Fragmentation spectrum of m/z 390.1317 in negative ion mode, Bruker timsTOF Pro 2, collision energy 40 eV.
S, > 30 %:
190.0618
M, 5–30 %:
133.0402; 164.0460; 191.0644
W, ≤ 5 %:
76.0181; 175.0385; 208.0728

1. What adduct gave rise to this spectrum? [M-H]-
2. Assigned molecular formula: C19H17N7O3
3. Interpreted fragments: 190.0618 C9H8N3O2-
4. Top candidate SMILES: Cn1cnc(-c2cccc(NC(=O)c3cnc4c(c3)c(=O)n(C)c(=O)n4C)c2)n1
